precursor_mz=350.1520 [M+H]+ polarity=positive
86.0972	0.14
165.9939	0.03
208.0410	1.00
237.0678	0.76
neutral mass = 349.1436
formula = C15H22F3N3OS
precursor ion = C15H23F3N3OS+
diagnostic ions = 86.0972 = leucine/isoleucine immonium
smiles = CC(C)CC(N)C(=O)N1CCCC(c2nc(C(F)(F)F)cs2)C1
name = (2S)-2-amino-4-methyl-1-{3-[4-(trifluoromethyl)-1,3-thiazol-2-yl]piperidin-1-yl}pentan-1-one
instrument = Bruker timsTOF Pro 2
collision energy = 40 eV
ccs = 172.3
